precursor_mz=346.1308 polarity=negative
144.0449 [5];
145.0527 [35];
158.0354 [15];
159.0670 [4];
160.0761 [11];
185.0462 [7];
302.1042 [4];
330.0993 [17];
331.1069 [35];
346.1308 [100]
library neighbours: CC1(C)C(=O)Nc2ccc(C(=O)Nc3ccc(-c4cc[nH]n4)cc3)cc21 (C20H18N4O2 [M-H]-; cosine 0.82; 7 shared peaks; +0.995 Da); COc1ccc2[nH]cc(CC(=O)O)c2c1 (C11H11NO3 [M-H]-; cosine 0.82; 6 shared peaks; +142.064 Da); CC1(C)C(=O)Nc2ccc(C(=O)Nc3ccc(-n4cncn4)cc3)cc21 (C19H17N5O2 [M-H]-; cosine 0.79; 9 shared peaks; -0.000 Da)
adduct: [M-H]-
formula: C19H17N5O2
fragments: 331.1069 C18H13N5O2-; 330.0993 C18H12N5O2-; 185.0462 C9H5N4O-; 160.0761 C10H10NO-; 144.0449 C9H6NO-
smiles: CC1(C)C(=O)Nc2ccc(C(=O)Nc3ccc(-n4cnnc4)cc3)cc21
instrument: Orbitrap ID-X
collision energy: merged NCE 20/45/60
